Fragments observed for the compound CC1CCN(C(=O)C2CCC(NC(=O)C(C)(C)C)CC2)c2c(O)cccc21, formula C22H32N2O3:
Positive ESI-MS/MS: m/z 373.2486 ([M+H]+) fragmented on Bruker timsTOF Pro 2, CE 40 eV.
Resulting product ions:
272.165:38[C17H22NO2+] 190.087:32[C11H12NO2+] 182.154:35[C11H20NO+] 164.107:100[C10H14NO+] 162.092:6[C10H12NO+] 162.055:28[C9H8NO2+] 148.076:9[C9H10NO+] 136.076:20[C8H10NO+] 122.060:8[C7H8NO+] 109.065:5[C7H9O+] 102.092:30[C5H12NO+] 81.071:34[C6H9+] 79.055:5[C6H7+]
CCS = 200.2
